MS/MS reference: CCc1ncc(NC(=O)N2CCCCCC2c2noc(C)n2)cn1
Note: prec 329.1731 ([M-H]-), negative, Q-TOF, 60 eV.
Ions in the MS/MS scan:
83.0250 100 C3H3N2O-
105.0321 2
107.0491 21 C7H7O-
107.0612 6 C6H7N2-
122.0726 13 C6H8N3-
131.0489 4
132.0438 3 C8H6NO-
147.0686 2 C7H7N4-
166.1001 6 C8H12N3O-
227.1168 4
CCS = 183.9
